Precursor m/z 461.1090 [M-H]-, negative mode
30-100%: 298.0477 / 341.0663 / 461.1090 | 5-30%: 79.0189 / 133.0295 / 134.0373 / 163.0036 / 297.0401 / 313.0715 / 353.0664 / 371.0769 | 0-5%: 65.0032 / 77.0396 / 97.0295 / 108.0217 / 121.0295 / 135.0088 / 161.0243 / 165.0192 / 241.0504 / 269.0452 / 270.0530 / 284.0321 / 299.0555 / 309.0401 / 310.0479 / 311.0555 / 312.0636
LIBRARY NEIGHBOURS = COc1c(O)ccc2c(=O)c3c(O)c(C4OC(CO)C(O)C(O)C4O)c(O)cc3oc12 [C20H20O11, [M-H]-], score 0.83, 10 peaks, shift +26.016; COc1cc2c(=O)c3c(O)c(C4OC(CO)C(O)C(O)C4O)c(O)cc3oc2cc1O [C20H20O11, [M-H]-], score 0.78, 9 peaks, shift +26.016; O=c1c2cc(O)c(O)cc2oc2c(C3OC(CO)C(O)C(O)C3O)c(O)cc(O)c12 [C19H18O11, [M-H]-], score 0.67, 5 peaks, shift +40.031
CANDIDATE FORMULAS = C18H27ClN4O4S2 (+0.1 ppm), C22H22O11 (+0.1 ppm), C17H25ClFN6O2PS (-1.5 ppm), C20H18F3N6O2P (-3.9 ppm); 187 CHNOPSFCl formulas within 5 ppm
FORMULA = C22H22O11
PRECURSOR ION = C22H21O11-
FRAGMENTS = 371.0769 C19H15O8-; 341.0663 C18H13O7-; 298.0477 C16H10O6-
CLASS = Phenylpropanoids and polyketides / Flavonoids
NP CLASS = Shikimates and Phenylpropanoids / Flavonoids / Flavones
SMILES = COc1cc(-c2cc(=O)c3c(O)c(C4OC(CO)C(O)C(O)C4O)c(O)cc3o2)ccc1O
NAME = Isoscoparin
REPORTED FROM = Isatis tinctoria, Gentiana sino-ornata and others
INSTRUMENT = Orbitrap ID-X, MSn scans merged into one pseudo-MS2
COLLISION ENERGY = merged NCE 20/40/45/60
